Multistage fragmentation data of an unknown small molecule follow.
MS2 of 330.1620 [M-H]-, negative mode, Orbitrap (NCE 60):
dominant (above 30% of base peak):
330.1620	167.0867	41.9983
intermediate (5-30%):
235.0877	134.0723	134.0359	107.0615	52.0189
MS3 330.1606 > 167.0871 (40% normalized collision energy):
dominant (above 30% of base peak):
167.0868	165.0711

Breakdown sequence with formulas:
C21H20N3O- -(C8H9N3O)-> C13H11-
1. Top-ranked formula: C21H21N3O
2. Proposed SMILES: Cn1nc2c(c1NC(=O)c1ccc(Cc3ccccc3)cc1)CCC2
